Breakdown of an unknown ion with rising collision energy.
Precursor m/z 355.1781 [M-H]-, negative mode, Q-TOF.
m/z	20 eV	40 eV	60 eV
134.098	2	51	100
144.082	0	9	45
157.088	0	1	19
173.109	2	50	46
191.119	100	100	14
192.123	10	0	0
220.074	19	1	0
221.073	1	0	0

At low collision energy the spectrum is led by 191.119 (C11H15N2O-); at high energy, 134.098 (C9H12N-) takes over.
- Product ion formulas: 220.074 C10H10N3O3-, 191.119 C11H15N2O-, 173.109 C11H13N2-, 144.082 C10H10N-, 134.098 C9H12N-
- Which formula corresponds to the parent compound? C19H24N4O3
- Compound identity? 2-({[(2-methoxypyridin-3-yl)methyl]carbamoyl}amino)-N-(2,4,6-trimethylphenyl)acetamide
- SMILES: COc1ncccc1CNC(=O)NCC(=O)Nc1c(C)cc(C)cc1C
